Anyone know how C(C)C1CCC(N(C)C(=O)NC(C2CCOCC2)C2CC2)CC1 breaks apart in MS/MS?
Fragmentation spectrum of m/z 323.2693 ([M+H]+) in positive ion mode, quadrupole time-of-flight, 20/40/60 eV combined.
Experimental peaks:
strong (>30%): 185.166
medium (5-30%): 79.056 93.071 95.087 111.118 121.102 139.113 323.271
weak (<5%): 77.040 91.055 109.102 142.160
